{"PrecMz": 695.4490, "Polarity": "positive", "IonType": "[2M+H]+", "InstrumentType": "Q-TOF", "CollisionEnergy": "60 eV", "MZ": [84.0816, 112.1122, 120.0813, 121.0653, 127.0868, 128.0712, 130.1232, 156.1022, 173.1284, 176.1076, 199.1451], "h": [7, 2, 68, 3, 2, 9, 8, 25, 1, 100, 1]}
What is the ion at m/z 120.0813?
C8H10N+
Identify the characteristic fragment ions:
84.0816 = tetrahydropyridinium (piperidine type)
What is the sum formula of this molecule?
C19H29N3O3
double_bond_equivalents:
7
Proposed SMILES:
C(C)(NC(=O)N1CCC(OCC)CC1)c1ccc(NC(=O)CC)cc1
Give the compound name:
4-ethoxy-N-[1-(4-propanamidophenyl)ethyl]piperidine-1-carboxamide
